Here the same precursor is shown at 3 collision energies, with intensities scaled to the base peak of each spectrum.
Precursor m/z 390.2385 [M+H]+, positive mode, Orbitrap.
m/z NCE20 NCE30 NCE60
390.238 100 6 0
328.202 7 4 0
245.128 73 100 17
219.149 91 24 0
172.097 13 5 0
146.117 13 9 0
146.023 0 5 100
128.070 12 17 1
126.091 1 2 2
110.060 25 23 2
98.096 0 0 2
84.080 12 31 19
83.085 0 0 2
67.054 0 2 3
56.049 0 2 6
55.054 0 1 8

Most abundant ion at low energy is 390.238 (C21H32N3O4+); at high energy it is 146.023 (C8H4NO2+).
1. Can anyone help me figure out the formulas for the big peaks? 245.128 C14H17N2O2+; 219.149 C13H19N2O+; 172.097 C8H14NO3+; 146.117 C7H16NO2+; 146.023 C8H4NO2+; 128.070 C6H10NO2+; 110.060 C6H8NO+; 84.080 C5H10N+
2. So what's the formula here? C21H31N3O4
3. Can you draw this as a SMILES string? C1(OCCO)CCN(C(=O)Nc2ccc(C(=O)N3CCCCCC3)cc2)CC1
